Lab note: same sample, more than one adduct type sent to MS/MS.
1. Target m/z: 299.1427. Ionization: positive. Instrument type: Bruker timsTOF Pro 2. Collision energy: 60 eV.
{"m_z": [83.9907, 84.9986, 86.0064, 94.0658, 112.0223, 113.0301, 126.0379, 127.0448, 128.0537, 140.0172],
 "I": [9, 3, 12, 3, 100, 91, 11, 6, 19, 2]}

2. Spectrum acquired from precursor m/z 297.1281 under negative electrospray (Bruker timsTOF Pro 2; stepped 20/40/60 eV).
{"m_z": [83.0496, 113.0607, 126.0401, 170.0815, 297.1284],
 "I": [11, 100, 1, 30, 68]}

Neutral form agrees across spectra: 298.1354 from 299.1427 as [M+H]+; 298.1354 from 297.1281 as [M-H]-.
FORMULA: C14H22N2O3S
FRAGMENTS: from the [M-H]- precursor, 170.0815 C8H12NO3-; 113.0607 C6H9O2-; 83.0496 C5H7O-
SMILES: CC(C)c1ncc(C(=O)NCC2(CO)CCOCC2)s1
